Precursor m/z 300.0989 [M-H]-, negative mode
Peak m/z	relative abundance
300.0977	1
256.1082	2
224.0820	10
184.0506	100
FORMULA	C15H15N3O4
PRECURSOR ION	C15H14N3O4-
GROUPS	carboxylic acid, methoxy, pyridine, pyrimidine
SMILES	COCCCn1c(C(=O)O)cc2c(=O)n3ccccc3nc21
INSTRUMENT	Orbitrap ID-X
COLLISION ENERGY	NCE 20
